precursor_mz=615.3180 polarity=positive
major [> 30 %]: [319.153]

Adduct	[2M+Na]+
Formula	C17H20N4O
Precursor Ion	C34H40N8NaO2+
Instrument	Bruker timsTOF Pro 2
Collision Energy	60 eV
Ccs	255.5
